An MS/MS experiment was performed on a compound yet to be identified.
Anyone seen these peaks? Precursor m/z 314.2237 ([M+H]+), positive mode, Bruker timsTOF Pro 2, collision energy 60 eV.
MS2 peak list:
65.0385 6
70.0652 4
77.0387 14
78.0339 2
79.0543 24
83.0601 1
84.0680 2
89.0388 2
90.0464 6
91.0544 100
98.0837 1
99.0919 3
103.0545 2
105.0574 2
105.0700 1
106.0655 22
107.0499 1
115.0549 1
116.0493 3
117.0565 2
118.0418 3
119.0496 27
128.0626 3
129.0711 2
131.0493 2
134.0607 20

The [M+H]+ assignment implies a neutral mass of 314.2237 - 1.0073 = 313.2164 Da.
How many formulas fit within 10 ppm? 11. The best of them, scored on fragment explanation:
C16H28FN3O2 -0.4 ppm, 77%
C17H32NO2P -2.1 ppm, 75%
C19H27N3O +3.2 ppm, 98%
C12H24FN9 +8.2 ppm, 78%
Alternative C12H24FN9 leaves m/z 134.0607 unexplained; C19H27N3O annotates it as C8H8NO+.
Formula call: C19H27N3O | +3.2 ppm | RDBE 8
Annotated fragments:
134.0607 C8H8NO+, loss of C11H20N2
119.0496 C8H7O+, loss of C11H21N3
106.0655 C7H8N+, loss of C12H20N2O
91.0544 C7H7+, loss of C12H21N3O; benzyl/tropylium
90.0464 C7H6+, loss of C12H22N3O
79.0543 C6H7+, loss of C13H21N3O
77.0387 C6H5+, loss of C13H23N3O; phenyl
70.0652 C4H8N+, loss of C15H20N2O
65.0385 C5H5+, loss of C14H23N3O
Substructure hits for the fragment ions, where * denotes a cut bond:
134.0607 *Cc1cccc(C(=O)N*)c1
119.0496 *Cc1cccc(C(*)=O)c1
91.0544 *Cc1cccc(*)c1
90.0464 *Cc1cccc(*)c1
Spectrum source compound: CN1CCN(Cc2cccc(C(=O)NC3CC=CCC3)c2)CC1, C19H27N3O.
